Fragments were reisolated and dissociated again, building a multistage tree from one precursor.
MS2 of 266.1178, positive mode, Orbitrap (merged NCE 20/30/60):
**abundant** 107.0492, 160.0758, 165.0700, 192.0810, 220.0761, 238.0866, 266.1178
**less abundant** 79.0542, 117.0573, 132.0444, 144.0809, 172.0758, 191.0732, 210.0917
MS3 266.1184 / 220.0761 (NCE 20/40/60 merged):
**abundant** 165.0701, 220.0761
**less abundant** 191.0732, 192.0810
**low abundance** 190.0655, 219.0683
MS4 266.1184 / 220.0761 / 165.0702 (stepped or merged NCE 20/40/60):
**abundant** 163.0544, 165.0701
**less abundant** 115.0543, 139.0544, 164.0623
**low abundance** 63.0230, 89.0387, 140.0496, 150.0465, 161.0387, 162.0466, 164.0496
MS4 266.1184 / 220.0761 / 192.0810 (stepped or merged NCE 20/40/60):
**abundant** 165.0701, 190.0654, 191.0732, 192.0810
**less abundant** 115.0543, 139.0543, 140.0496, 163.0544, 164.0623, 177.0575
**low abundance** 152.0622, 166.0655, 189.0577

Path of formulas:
C17H16NO2+, minus C2H6O gives C15H10NO+, minus C2HNO gives C13H9+
C17H16NO2+, minus C2H6O gives C15H10NO+, minus CO gives C14H10N+
Selected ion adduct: [M+H]+. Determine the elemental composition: C17H15NO2. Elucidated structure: CCOc1ccccc1C=C1C(=O)Nc2ccccc21.
